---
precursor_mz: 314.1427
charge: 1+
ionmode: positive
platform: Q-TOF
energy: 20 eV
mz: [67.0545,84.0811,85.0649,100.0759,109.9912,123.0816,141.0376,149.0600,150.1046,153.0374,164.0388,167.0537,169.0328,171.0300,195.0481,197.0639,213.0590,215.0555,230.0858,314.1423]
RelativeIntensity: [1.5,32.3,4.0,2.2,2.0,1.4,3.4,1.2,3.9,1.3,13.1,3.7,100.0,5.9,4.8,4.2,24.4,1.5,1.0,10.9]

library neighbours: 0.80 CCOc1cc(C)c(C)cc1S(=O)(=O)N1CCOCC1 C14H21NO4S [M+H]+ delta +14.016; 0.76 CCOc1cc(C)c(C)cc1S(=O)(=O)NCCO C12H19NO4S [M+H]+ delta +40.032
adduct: [M+H]+
neutral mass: 313.1348
formula: C15H23NO4S
fragments: 213.0590 C10H13O3S+; 169.0328 C8H9O2S+; 84.0811 C5H10N+
rdbe: 5
smiles: N(CC1CCCO1)S(=O)(=O)c1cc(C)c(C)cc1OCC
